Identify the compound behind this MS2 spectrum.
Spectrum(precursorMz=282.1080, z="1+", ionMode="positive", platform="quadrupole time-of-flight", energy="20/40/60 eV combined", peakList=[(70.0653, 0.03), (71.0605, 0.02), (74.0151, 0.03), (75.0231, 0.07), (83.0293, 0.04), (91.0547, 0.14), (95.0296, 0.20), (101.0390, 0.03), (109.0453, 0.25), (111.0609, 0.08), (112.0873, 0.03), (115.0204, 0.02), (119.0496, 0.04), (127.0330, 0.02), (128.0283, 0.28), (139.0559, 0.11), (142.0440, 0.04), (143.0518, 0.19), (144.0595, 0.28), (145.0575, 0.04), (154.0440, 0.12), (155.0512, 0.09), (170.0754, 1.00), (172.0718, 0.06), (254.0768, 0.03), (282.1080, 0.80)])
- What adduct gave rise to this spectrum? [M+H]+
- Motif-indicating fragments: 109.0453 = fluorobenzyl
- Which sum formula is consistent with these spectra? C13H16FN3OS
- Best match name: 3-{[2-(4-fluorophenoxy)ethyl]sulfanyl}-5-(propan-2-yl)-4H-1,2,4-triazole
- What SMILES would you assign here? CC(C)c1nnc(SCCOc2ccc(F)cc2)[nH]1
